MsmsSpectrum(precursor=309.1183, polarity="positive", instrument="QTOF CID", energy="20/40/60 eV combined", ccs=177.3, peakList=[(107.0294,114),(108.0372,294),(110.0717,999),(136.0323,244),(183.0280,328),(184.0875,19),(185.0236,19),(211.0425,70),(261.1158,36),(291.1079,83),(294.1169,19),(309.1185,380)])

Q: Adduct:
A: [M+H]+
Q: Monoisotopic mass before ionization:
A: 308.1107
Q: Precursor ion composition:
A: C14H18FN4OS+
Q: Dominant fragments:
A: 291.1079 C14H16FN4S+; 261.1158 C13H17N4S+; 183.0280 C9H8FOS+; 110.0717 C5H8N3+; 108.0372 C7H5F+; 107.0294 C7H4F+
Q: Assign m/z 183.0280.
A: C9H8FOS+
Q: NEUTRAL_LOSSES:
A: H2O (water) to 291.1079
Q: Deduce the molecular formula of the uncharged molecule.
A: C14H17FN4OS
Q: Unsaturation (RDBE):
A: 8
Q: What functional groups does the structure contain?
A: amide, thioether, benzene ring, aryl fluoride
Q: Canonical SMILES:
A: CSCc1cc(C(=O)NCCc2nncn2C)ccc1F
